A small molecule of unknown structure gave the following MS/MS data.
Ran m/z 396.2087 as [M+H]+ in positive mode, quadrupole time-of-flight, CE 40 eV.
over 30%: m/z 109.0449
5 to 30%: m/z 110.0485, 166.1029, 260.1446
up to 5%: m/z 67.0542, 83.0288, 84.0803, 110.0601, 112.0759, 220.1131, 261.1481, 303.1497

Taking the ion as [M+H]+, the neutral mass is 396.2087 - 1.0073 = 395.2014 Da.
formula_candidates=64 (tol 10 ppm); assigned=C23H26FN3O2; error=+1.3 ppm; rdbe=12
MS2 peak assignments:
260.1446 C16H19FNO+, loss of C7H8N2O
166.1029 C10H13FN+, loss of C13H14N2O2
112.0759 C6H10NO+, loss of C17H17FN2O
110.0601 C6H8NO+, loss of C17H19FN2O
109.0449 C7H6F+, loss of C16H21N3O2; fluorobenzyl
Bond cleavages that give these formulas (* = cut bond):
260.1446 *CCC(CC*)C(=O)N(Cc1ccc(F)cc1)C1CC1
166.1029 *N(Cc1ccc(F)cc1)C1CC1
109.0449 *Cc1ccc(F)cc1
Output: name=N4-cyclopropyl-N4-[(4-fluorophenyl)methyl]-N1-phenylpiperidine-1,4-dicarboxamide; formula=C23H26FN3O2; smiles=C1CN(C(=O)Nc2ccccc2)CCC1C(=O)N(Cc1ccc(F)cc1)C1CC1
